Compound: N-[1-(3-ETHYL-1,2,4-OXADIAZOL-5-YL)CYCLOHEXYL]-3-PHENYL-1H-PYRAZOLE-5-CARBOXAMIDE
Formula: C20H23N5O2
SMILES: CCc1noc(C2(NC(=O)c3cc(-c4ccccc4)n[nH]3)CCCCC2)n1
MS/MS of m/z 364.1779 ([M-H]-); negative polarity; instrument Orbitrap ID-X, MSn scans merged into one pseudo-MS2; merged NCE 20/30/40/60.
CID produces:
m/z:
40.0190, 41.9980, 65.0142, 102.0346, 115.0550, 143.0610, 266.1287, 364.1763
abundance:
0.51, 0.10, 0.30, 0.03, 0.08, 1.00, 0.98, 0.10
ann:
-, CNO-, C3HN2-, -, -, C9H7N2-, C16H16N3O-, C20H22N5O2-
